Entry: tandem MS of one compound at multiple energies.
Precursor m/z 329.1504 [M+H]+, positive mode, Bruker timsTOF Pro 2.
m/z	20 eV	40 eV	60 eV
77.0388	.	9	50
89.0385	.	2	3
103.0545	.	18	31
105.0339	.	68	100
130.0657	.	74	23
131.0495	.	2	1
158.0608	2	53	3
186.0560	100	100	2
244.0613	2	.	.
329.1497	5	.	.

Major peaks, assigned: 186.0560 C11H8NO2+, 158.0608 C10H8NO+, 130.0657 C9H8N+, 77.0388 C6H5+. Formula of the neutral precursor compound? C18H20N2O4. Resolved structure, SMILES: c1cccc(-c2oc(C)nc2C(=O)OCC(=O)NC2CCCC2)c1.
